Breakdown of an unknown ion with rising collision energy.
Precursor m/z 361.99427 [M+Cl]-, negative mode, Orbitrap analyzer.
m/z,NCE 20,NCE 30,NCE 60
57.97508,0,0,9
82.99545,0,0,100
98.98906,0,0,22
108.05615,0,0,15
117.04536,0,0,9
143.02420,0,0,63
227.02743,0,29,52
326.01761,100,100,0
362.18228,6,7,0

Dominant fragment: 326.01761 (C14H8N5OS2-) at low energy, 82.99545 (C4H3S-) at high energy.
Fragments: 326.01761 C14H8N5OS2-; 82.99545 C4H3S-
Formula: C14H9N5OS2
Smiles: c1cc(NC(=O)c2cccs2)ccc1-c1nn2cnnc2s1
Name: N-[4-([1,2,4]triazolo[3,4-b][1,3,4]thiadiazol-6-yl)phenyl]thiophene-2-carboxamide
